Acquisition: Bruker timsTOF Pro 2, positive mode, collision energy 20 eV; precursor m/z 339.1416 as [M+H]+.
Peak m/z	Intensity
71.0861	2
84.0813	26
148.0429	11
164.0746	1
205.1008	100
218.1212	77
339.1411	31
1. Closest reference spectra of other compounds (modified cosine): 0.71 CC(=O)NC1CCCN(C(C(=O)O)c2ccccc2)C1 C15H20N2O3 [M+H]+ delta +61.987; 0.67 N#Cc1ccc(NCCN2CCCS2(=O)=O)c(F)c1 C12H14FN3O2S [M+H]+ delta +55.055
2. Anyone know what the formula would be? C13H26N2O4S2
3. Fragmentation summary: 218.1212 C10H20NO2S+; 205.1008 C8H17N2O2S+; 148.0429 C5H10NO2S+; 84.0813 C5H10N+
4. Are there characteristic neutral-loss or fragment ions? 84.0813 = tetrahydropyridinium (piperidine type)
5. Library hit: 2-[1-(2,2-dimethylpropanesulfonyl)piperidin-3-yl]-1lambda6,2-thiazolidine-1,1-dione
6. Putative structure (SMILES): CC(C)(C)CS(=O)(=O)N1CCCC(N2CCCS2(=O)=O)C1
